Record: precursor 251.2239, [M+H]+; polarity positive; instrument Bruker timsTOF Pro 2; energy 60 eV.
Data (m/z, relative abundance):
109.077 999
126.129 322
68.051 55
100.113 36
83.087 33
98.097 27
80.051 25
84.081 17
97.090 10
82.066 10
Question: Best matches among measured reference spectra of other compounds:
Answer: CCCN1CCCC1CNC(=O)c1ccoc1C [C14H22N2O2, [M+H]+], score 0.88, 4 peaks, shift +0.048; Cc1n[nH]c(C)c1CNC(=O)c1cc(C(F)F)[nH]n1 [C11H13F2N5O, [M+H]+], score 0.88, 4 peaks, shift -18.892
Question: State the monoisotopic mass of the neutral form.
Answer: 250.2157
Question: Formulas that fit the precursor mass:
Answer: C11H27FN4O (-1.1 ppm), C14H26N4 (+3.5 ppm)
Question: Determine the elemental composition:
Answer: C14H26N4
Question: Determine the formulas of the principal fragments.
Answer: 126.129 C8H16N+, 109.077 C6H9N2+, 100.113 C6H14N+, 83.087 C6H11+, 68.051 C4H6N+
Question: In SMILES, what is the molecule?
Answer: Cc1n[nH]c(C)c1CNCCN1CCCC(C)C1
